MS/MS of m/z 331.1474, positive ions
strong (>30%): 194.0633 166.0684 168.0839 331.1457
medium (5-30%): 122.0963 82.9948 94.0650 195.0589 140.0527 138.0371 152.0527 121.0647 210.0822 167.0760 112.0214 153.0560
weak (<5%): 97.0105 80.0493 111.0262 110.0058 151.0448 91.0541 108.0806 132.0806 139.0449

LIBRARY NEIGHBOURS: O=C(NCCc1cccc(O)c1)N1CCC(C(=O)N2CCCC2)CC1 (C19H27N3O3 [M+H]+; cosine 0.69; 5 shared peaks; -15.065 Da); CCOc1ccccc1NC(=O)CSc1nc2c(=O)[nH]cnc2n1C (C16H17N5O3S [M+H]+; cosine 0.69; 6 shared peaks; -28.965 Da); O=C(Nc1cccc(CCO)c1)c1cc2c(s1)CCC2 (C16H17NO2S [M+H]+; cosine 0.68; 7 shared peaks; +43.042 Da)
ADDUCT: [M+H]+
CANDIDATE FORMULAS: C18H22N2O2S (-0.2 ppm), C13H25F3N2S2 (-3.0 ppm), C15H23FN2O3S (-3.7 ppm); 28 CHNOPSFCl formulas within 5 ppm
FORMULA: C18H22N2O2S
PRECURSOR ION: C18H23N2O2S+
GROUPS: amide; methoxy; benzene ring; thiophene
SMILES: CCN1CCCc2cc(C(=O)NCc3cccc(OC)c3)sc21
NAME: 7-ETHYL-N-[(3-METHOXYPHENYL)METHYL]-4H,5H,6H,7H-THIENO[2,3-B]PYRIDINE-2-CARBOXAMIDE
INSTRUMENT: Orbitrap ID-X, MSn scans merged into one pseudo-MS2
COLLISION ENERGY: NCE 20/30/40/60 merged
